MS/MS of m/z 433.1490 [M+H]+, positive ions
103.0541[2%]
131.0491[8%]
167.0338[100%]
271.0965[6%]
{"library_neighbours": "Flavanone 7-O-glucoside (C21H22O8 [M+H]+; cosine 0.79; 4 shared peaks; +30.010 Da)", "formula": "C22H24O9", "fragments": "271.0965 C16H15O4+, 167.0338 C8H7O4+, 131.0491 C9H7O+", "name": "5-MethoxyPinocembroside", "smiles": "COc1cc(OC2OC(CO)C(O)C(O)C2O)cc2c1C(=O)CC(c1ccccc1)O2", "instrument": "Orbitrap ID-X", "collision_energy": "NCE 60"}
